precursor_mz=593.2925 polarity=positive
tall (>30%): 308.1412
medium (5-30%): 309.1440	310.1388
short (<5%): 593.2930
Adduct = [2M+Na]+
Formula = C13H23N3O2S
Instrument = Bruker timsTOF Pro 2
Collision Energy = 20 eV
Ccs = 256.1
